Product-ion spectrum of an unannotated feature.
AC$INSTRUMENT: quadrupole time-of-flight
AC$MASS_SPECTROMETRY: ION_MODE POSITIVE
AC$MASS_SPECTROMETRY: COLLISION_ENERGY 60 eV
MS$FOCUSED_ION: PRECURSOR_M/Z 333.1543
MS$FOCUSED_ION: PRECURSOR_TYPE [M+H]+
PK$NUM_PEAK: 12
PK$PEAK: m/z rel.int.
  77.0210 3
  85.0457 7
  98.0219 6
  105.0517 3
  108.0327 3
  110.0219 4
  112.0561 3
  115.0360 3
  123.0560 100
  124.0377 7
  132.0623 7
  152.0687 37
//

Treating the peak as [M+H]+ leaves a neutral of 333.1543 - 1.0073 = 332.1470 Da.
At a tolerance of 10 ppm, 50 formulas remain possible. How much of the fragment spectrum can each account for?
C14H19F3N4O2 +3.0 ppm, 100%
C17H18F2N4O +6.5 ppm, 100%
C13H21FN4O5 -7.8 ppm, 100%
Product-ion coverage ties C14H19F3N4O2 with C17H18F2N4O; formula assigned as C14H19F3N4O2 (+3.0 ppm, RDBE 6).
Assigned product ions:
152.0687 C6H9F3N+, loss of C8H11N3O2
132.0623 C6H8F2N+, loss of C8H12FN3O2
124.0377 C4H5F3N+, loss of C10H15N3O2
110.0219 C3H3F3N+, loss of C11H17N3O2
98.0219 C2H3F3N+, loss of C12H17N3O2
The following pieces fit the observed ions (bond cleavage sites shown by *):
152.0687 *C1CCC(C(F)(F)F)N(*)C1
Everything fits CCc1cc(C(=O)NC2CCC(C(F)(F)F)N(C(C)=O)C2)[nH]n1, a C14H19F3N4O2 molecule.
